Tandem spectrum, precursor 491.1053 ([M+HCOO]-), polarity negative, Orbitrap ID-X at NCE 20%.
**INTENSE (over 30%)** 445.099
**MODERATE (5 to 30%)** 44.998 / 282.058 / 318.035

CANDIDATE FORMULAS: C15H14F4N8O4 (-0.7 ppm), C22H23ClN2O4S (+0.9 ppm), C24H19F4O2P (+2.7 ppm), C23H24ClO5P (+4.7 ppm); 166 CHNOPSFCl formulas within 5 ppm
FORMULA: C22H23ClN2O4S
PRECURSOR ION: C23H24ClN2O6S-
FRAGMENTS: 445.099 C22H22ClN2O4S-; 318.035 C16H13ClNO2S-; 282.058 C16H12NO2S-
GROUPS: amide, sulfone, benzene ring, indole, aryl chloride
SMILES: O=C(Cn1cc(S(=O)(=O)Cc2ccccc2Cl)c2ccccc21)NCC1CCCO1
